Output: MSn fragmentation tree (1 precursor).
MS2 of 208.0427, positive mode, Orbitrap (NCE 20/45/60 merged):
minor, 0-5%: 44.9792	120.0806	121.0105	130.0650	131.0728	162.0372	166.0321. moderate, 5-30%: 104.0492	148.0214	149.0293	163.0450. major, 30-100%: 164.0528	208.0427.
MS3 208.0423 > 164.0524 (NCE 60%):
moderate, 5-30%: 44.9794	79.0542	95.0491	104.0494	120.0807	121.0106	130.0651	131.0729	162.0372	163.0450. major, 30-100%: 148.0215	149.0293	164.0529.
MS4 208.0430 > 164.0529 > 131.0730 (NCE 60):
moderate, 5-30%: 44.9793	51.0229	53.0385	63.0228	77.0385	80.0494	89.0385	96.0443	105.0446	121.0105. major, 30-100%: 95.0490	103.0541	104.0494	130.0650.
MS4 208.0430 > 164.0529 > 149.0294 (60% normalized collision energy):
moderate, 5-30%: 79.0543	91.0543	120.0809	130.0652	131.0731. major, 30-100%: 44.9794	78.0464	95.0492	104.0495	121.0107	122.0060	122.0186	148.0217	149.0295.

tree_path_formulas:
C10H10NO2S+ -(CO2)-> C9H10NS+ -(HS)-> C9H9N+
C10H10NO2S+ -(CO2)-> C9H10NS+ -(CH3)-> C8H7NS+
Question: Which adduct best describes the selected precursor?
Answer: [M+H]+
Question: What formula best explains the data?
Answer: C10H9NO2S
Question: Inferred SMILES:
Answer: Cc1cc(C)c2cc(C(=O)O)sc2n1
